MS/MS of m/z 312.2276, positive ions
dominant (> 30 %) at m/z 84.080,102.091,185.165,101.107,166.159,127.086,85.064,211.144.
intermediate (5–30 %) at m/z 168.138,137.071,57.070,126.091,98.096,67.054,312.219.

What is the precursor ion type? [M+H]+
What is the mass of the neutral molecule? 311.2209
Formula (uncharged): C16H29N3O3
Double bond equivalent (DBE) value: 4
Top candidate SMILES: CC(C)CC(=O)N1CCC(NC(=O)NC2CCOCC2)CC1
Instrument: Orbitrap ID-X
Collision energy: 30% (normalized)
